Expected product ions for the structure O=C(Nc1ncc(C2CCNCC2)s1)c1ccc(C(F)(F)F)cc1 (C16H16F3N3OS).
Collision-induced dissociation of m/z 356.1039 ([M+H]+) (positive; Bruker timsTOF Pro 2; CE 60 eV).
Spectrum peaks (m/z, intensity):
79.0545, 3; 80.0497, 4; 81.0702, 3; 82.0660, 6; 84.0810, 3; 91.0549, 6; 93.0581, 3; 95.0299, 3; 108.0813, 10; 145.0268, 100; 173.0224, 49
Collision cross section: 197.1
